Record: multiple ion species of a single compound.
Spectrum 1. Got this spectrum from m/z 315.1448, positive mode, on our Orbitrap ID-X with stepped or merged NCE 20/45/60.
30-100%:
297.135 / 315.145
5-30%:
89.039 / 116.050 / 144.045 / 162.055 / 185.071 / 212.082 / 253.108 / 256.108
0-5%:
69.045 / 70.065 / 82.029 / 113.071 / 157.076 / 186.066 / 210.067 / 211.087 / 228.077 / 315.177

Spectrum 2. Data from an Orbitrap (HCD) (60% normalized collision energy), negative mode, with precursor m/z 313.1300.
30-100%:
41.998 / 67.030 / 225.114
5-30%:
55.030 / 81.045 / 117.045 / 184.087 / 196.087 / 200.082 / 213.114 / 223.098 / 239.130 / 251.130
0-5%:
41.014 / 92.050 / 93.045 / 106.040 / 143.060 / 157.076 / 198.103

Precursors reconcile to 314.1375 from 315.1448 as [M+H]+; 314.1373 from 313.1300 as [M-H]-.
{"formula": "C16H18N4O3", "fragments": "from the [M+H]+ precursor, 297.135 C16H17N4O2+, 256.108 C14H14N3O2+, 253.108 C14H13N4O+, 212.082 C12H10N3O+, 89.039 C7H5+", "smiles": "Cc1cc(Nc2ccccc2C(=O)O)nc(N2CCOCC2)n1"}
